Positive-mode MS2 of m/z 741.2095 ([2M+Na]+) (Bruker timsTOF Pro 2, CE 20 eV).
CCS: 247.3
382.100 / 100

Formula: C18H18FN3O2S
